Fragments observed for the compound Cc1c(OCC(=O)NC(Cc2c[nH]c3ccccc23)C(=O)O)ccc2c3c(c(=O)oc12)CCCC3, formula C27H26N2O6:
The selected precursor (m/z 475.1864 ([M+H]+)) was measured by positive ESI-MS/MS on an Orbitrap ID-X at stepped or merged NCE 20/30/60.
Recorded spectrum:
abundant (above 30% of base peak): 130.0651 [C9H8N+],144.0808 [C10H10N+],146.0600,158.0838 [C10H10N2+],170.0601 [C11H8NO+],188.0707 [C11H10NO2+],429.1813 [C26H25N2O4+]. less abundant (5-30%): 215.1067 [C14H15O2+].
